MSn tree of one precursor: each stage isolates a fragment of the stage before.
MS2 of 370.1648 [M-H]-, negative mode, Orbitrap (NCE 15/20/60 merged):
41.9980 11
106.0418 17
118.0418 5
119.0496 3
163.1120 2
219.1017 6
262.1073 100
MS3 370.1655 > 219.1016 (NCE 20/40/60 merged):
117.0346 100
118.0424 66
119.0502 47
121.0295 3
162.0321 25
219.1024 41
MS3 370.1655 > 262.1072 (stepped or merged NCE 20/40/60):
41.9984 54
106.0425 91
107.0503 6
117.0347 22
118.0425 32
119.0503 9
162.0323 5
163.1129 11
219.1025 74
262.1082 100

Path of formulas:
C21H24NO5- -(C8H9NO2)-> C13H15O3-
C21H24NO5- -(C7H8O)-> C14H16NO4-
formula: C21H25NO5
smiles: CC(C)(C)Oc1ccc(CC(NC(=O)OCc2ccccc2)C(=O)O)cc1
name: Z-TYR(TBU)-OH
